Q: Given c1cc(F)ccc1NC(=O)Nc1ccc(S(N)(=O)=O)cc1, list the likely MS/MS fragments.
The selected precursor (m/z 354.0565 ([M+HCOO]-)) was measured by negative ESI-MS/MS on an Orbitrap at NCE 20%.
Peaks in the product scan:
abundant at m/z 171.023 [C6H7N2O2S-].
less abundant at m/z 308.050 [C13H11FN3O3S-].
